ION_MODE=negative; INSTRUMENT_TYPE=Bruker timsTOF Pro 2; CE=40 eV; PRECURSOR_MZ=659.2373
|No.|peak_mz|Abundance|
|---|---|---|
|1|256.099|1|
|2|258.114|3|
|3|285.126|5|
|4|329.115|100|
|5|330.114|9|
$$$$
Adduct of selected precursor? [2M-H]-
Give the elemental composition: C17H18N2O5
Formula, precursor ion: C34H35N4O10-
Which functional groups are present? carboxylic acid; amide; benzene ring
Give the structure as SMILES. Cc1cc(C2(NC(=O)c3cccc(C(=O)O)c3)CCOCC2)on1
